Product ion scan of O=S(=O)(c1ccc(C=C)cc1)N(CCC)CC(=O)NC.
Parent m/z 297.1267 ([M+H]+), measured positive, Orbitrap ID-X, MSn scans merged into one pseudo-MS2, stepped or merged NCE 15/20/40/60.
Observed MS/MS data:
strong (>30%): 72.081 [C4H10N+] 103.054 [C8H7+] 143.036 176.071
medium (5-30%): 95.049 167.016 [C8H7O2S+] 204.066
